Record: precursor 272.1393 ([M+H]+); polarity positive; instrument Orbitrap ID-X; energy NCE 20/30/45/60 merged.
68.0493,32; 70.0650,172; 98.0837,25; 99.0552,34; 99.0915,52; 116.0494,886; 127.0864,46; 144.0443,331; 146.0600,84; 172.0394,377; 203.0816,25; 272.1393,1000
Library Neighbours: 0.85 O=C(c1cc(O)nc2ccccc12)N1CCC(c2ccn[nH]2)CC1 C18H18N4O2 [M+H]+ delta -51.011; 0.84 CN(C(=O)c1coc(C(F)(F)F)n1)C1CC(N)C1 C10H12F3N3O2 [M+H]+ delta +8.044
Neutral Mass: 271.1321
Formula: C15H17N3O2
Diagnostic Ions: 70.0650 = pyrrolinium (proline/pyrrolidine immonium)
Smiles: CN(C(=O)c1cc(=O)[nH]c2ccccc12)C1CCNC1
